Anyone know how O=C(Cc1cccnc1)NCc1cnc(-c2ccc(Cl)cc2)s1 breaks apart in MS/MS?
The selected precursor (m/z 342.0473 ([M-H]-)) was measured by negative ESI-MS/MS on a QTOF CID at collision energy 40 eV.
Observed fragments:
# Peak m/z;rel. int. %;Ion
92.0505;100;C6H6N-
111.9850;20;
135.0917;2;
161.0331;6;
171.0572;25;
193.9831;20;C9H5ClNS-
Collision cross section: 185.0
